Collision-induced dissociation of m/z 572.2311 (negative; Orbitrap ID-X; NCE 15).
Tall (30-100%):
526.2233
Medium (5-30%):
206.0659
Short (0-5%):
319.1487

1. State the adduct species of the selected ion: [M+HCOO]-
2. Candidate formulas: C20H37N3O13 (+0.5 ppm), C17H37F3N5O8P (-0.5 ppm), C21H38F5NO6S (-2.1 ppm), C29H35ClFN3O3 (-4.2 ppm), C20H37ClF2N7O3P (-4.4 ppm); 142 CHNOPSFCl formulas within 5 ppm
3. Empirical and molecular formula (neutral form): C20H37N3O13
4. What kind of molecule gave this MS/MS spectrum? Organooxygen compounds / Carbohydrates and carbohydrate conjugates
5. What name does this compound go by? hygromycin b
6. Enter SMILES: CNC1CC(N)C(O)C(OC2OC(CO)C(O)C3OC4(OC(C(N)CO)C(O)C(O)C4O)OC23)C1O
